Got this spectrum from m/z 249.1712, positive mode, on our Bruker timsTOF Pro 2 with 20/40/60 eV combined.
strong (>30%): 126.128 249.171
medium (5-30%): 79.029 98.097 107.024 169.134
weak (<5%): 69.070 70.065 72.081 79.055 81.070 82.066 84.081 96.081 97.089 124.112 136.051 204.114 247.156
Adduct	[M+H]+
Neutral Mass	248.1637
Precursor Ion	C13H21N4O+
Fragments	126.128 C8H16N+, 98.097 C6H12N+, 79.029 C4H3N2+
Diagnostic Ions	84.081 = tetrahydropyridinium (piperidine type)
Formula	C13H20N4O
Rdbe	6
Groups	amide, tertiary amine, piperidine
Smiles	CCN1CCC(CNC(=O)c2cnccn2)CC1
